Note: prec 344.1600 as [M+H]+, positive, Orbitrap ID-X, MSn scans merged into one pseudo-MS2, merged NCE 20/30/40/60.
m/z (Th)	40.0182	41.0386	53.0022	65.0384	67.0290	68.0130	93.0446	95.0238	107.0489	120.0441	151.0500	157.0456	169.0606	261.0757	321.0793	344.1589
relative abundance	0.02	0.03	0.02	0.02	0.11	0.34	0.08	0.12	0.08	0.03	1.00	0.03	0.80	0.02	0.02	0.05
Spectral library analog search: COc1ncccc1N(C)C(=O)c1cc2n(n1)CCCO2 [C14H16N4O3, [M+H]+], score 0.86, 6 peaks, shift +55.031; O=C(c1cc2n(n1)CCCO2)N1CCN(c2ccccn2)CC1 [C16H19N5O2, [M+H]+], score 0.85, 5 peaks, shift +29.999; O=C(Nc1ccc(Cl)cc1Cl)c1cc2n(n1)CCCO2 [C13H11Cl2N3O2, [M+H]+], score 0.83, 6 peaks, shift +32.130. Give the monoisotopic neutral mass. 343.1532. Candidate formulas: C18H21N3O4 (-1.4 ppm), C9H23FN7O4P (-1.7 ppm), C13H21F4N3O3 (+2.4 ppm), C18H24ClF2NO (+3.7 ppm), C17H24F2NO2P (+4.2 ppm); 26 CHNOPSFCl formulas within 5 ppm. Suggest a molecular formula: C18H21N3O4. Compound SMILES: CCCCOC(=O)c1ccc(NC(=O)c2cc3n(n2)CCCO3)cc1.
